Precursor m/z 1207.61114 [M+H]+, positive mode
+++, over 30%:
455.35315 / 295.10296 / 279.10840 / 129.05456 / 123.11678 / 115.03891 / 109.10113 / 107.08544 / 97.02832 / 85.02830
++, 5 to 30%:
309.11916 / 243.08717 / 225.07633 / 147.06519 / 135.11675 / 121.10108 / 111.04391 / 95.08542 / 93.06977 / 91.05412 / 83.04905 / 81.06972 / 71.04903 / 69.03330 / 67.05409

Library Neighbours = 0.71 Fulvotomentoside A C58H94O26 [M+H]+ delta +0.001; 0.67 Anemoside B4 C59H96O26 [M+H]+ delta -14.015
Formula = C58H94O26
Fragments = 455.35315 C30H47O3+, 129.05456 C6H9O3+, 115.03891 C5H7O3+, 97.02832 C5H5O2+, 85.02830 C4H5O2+
Class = Prenol lipids / Triterpenoids
Np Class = Terpenoids; Triterpenoids; Oleanane triterpenoids
Groups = alcohol, glycoside, steroid-type tetracycle
Smiles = CC(C)=CC1CC(C)(O)C2C3CCC4C5(C)CCC(OC6OCC(O)C(OC7OC(COC8OC(CO)C(O)C(O)C8O)C(O)C(O)C7OC7OCC(O)C(O)C7O)C6OC6OC(C)C(O)C(O)C6O)C(C)(C)C5CCC4(C)C34COC2(C4)O1
Name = Jujuboside A
Main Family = Rhamnaceae
Instrument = Orbitrap ID-X, MSn scans merged into one pseudo-MS2
Collision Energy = NCE 15/20/40/60 merged
